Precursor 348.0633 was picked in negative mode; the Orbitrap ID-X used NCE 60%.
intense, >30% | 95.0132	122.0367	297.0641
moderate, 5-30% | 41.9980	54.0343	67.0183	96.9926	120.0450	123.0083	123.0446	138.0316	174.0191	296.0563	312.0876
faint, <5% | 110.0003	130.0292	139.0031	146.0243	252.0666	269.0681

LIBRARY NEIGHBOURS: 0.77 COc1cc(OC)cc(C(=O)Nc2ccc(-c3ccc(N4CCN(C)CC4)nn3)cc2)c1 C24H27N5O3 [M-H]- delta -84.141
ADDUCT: [M+Cl]-
CANDIDATE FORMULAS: C7H17Cl2N9O (+1.9 ppm), C11H20ClNO7 (+3.4 ppm), C17H15NO5 (-3.6 ppm), C9H17ClFN5O4 (-4.5 ppm); 28 CHNOPSFCl formulas within 5 ppm
FORMULA: C17H15NO5
FRAGMENTS: 312.0876 C17H14NO5-; 297.0641 C16H11NO5-; 296.0563 C16H10NO5-
DIAGNOSTIC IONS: 41.9980 = cyanate
CLASS: Isocoumarans
SMILES: COc1cc(OC)cc(C(=O)Nc2ccc3c(c2)COC3=O)c1
NAME: 3,5-dimethoxy-N-(1-oxo-1,3-dihydro-2-benzofuran-5-yl)benzamide
